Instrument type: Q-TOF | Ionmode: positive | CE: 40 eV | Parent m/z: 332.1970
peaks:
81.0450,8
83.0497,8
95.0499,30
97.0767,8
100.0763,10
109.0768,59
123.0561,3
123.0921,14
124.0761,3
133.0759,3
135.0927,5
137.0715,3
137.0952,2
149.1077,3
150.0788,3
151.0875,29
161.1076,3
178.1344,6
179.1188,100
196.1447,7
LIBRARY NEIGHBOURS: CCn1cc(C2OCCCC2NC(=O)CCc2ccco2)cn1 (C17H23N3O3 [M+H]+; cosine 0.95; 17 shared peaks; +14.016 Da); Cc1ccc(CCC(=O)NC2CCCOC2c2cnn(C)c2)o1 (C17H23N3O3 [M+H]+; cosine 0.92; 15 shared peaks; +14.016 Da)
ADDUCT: [M+H]+
CANDIDATE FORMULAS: C18H25N3O3 (+0.4 ppm), C10H27ClFN7O2 (-0.5 ppm), C12H27F2N3O5 (-6.5 ppm), C16H22FN7 (-7.1 ppm), C16H24F3N3O (+7.8 ppm); 24 CHNOPSFCl formulas within 10 ppm
FORMULA: C18H25N3O3
FRAGMENTS: 179.1188 C10H15N2O+; 109.0768 C6H9N2+; 95.0499 C6H7O+
SMILES: CCn1cc(C2OCCCC2NC(=O)CCc2ccc(C)o2)cn1
